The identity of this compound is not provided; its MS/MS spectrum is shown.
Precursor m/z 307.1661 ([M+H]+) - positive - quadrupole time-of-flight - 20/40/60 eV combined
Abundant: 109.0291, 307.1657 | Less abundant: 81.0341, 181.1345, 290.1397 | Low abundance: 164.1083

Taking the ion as [M+H]+, the neutral mass is 307.1661 - 1.0073 = 306.1588 Da.
Within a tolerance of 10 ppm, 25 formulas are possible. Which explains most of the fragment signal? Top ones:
C9H22N8O2S +0.6 ppm, 98%
C16H22N2O4 +2.8 ppm, 100%
C10H23N6O3P +6.2 ppm, 100%
C9H19FN8O3 +7.9 ppm, 100%
C11H20F2N6O2 -9.0 ppm, 92%
Result: C16H22N2O4 (+2.8 ppm, RDBE 7). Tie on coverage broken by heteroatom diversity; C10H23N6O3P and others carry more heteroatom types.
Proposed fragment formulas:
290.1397 C16H20NO4+, loss of ammonia (H3N)
181.1345 C10H17N2O+, loss of C6H6O3
109.0291 C6H5O2+, loss of C10H18N2O2
81.0341 C5H5O+, loss of C11H18N2O3
These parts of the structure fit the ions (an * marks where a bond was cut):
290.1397 *C(=O)C1CCOC1C1CCN(C(=O)c2coc(C)c2)CC1
109.0291 *C(=O)c1coc(C)c1
81.0341 *c1coc(C)c1
Taken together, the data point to Cc1cc(C(=O)N2CCC(C3OCCC3C(N)=O)CC2)co1 (C16H22N2O4).
Note: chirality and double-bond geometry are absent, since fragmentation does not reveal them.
